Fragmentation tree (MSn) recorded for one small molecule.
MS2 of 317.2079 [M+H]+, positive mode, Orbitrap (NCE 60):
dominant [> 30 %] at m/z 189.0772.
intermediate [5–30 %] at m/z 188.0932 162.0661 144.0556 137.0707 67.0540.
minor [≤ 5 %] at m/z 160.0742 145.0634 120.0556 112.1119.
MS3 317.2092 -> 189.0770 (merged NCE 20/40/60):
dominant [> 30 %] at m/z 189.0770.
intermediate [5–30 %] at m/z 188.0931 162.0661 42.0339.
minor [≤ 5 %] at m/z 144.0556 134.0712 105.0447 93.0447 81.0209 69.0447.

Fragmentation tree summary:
C16H25N6O+ -(C7H16N2)-> C9H9N4O+
1. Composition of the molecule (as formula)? C16H24N6O
2. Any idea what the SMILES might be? Cc1nn(C)c(-n2cccn2)c1C(=O)NC1CCCC1N(C)C
